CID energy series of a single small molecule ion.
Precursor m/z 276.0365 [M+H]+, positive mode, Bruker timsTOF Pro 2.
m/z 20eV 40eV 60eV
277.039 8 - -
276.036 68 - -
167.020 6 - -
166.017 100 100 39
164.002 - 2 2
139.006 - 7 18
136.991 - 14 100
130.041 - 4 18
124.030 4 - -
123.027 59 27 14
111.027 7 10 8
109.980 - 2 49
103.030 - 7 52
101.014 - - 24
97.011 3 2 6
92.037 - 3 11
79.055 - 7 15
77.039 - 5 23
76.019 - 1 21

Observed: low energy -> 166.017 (C7H5ClN3+) base peak; high energy -> 136.991 (C6H2ClN2+) base peak.
fragments: 166.017 C7H5ClN3+; 139.006 C6H4ClN2+; 136.991 C6H2ClN2+; 123.027 C7H7S+; 109.980 C5HClN+; 103.030 C6H3N2+; 101.014 C6HN2+; 92.037 C5H4N2+
formula: C13H10ClN3S
smiles: N#Cc1cnc(N2CCc3sccc3C2)c(Cl)c1
name: 5-chloro-6-{4H,5H,6H,7H-thieno[3,2-c]pyridin-5-yl}pyridine-3-carbonitrile
